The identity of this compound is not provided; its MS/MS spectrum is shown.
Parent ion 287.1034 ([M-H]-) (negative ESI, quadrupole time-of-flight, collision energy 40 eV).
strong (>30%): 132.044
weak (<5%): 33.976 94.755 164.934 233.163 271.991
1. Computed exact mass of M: 288.1110
2. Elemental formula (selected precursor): C15H15N2O4-
3. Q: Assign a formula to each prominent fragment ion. 132.044 C8H6NO-
4. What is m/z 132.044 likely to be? C8H6NO-
5. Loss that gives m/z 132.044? C7H9NO3
6. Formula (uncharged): C15H16N2O4
7. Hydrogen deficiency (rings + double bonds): 9
8. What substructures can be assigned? carboxylic acid, amide, pyridine, piperidine, furan
9. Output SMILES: Cc1ccc2oc(C(=O)N3CCCC(C(=O)O)C3)cc2n1
10. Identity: 1-{5-methylfuro[3,2-b]pyridine-2-carbonyl}piperidine-3-carboxylic acid
